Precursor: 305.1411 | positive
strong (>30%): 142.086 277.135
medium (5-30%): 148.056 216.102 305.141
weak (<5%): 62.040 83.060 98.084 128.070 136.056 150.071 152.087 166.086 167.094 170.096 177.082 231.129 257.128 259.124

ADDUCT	[M+H]+
NEUTRAL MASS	304.1336
FORMULA	C15H17FN4O2
GROUPS	carboxylic acid; tertiary amine; benzene ring; piperidine; aryl fluoride
SMILES	O=C(O)C1CCN(Cc2cnnn2-c2ccccc2F)CC1
INSTRUMENT	Orbitrap ID-X
COLLISION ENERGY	15% (normalized)
